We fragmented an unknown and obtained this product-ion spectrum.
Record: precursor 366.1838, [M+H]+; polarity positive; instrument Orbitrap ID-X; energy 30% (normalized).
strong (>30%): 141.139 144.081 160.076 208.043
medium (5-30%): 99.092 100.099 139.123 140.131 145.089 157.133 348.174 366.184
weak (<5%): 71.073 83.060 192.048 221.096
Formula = C18H27N3O3S
Groups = alcohol; tertiary amine; sulfonamide; benzene ring; indole; piperazine
Smiles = Cc1c(S(=O)(=O)N2CCN(CC(C)(C)O)CC2)c2ccccc2n1C
